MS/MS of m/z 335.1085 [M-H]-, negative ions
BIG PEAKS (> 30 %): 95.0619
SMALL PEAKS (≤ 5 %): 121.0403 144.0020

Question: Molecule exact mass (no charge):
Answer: 336.1153
Question: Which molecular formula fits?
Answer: C16H18ClFN4O
Question: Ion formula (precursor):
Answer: C16H17ClFN4O-
Question: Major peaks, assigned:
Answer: 144.0020 C6H4ClFN-, 95.0619 C5H7N2-
Question: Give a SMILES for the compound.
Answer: c1(F)cc(N2CCC(NC(=O)Cc3cc(C)[nH]n3)C2)ccc1Cl
Question: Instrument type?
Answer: Bruker timsTOF Pro 2
Question: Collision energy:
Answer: 40 eV
Question: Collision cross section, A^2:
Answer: 184.7
